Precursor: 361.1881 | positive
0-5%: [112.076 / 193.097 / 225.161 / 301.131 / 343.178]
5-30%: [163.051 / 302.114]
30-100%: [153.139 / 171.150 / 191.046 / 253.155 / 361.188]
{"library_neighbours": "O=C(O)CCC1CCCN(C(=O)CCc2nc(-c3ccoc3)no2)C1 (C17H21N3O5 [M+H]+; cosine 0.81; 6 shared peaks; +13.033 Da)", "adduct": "[M+H]+", "neutral_mass": "360.1798", "candidate_formulas": "C17H29ClN2O4 (-2.1 ppm), C18H24N4O4 (+3.0 ppm), C13H30F2N4OS2 (-5.8 ppm); 57 CHNOPSFCl formulas within 10 ppm", "formula": "C18H24N4O4", "smiles": "CCCNC(=O)C1CCCN(C(=O)CCc2nc(-c3ccoc3)no2)C1", "name": "1-{3-[3-(furan-3-yl)-1,2,4-oxadiazol-5-yl]propanoyl}-N-propylpiperidine-3-carboxamide", "instrument": "Bruker timsTOF Pro 2", "collision_energy": "20 eV", "ccs": "185.9"}
